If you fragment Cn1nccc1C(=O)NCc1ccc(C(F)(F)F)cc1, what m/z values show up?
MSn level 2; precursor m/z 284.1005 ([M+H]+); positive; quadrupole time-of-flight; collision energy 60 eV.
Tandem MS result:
83.0303 6
83.0613 6 C4H7N2+
99.0241 6
109.0456 100
119.0302 19
139.0365 8
147.0362 2
159.0425 48 C8H6F3+
